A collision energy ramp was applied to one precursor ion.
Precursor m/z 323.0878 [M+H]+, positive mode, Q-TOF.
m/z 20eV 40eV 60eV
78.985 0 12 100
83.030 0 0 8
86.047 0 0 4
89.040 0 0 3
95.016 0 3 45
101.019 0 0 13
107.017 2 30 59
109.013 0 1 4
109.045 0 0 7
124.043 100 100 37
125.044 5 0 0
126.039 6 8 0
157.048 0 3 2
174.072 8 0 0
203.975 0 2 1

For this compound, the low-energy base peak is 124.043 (C3H10NO2S+) and the high-energy base peak is 78.985 (CH3O2S+).
Formula: C12H16F2N2O4S
Smiles: CS(=O)(=O)CCNC(=O)NCCOc1ccc(F)cc1F
Name: 1-[2-(2,4-difluorophenoxy)ethyl]-3-(2-methanesulfonylethyl)urea
